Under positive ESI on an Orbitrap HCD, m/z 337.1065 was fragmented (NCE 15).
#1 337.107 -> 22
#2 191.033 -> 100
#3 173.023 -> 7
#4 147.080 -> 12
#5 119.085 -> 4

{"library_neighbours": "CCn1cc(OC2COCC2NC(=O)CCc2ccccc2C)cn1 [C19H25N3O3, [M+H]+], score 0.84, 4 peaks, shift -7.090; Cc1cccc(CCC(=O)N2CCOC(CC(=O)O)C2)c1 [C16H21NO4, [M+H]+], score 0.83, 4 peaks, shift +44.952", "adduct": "[M+H]+", "formula": "C20H16O5", "fragments": "191.033 C10H7O4+, 173.023 C10H5O3+, 147.080 C10H11O+, 119.085 C9H11+", "smiles": "Cc1ccc(C(=O)COC(=O)c2cc3ccccc3oc2=O)cc1C"}
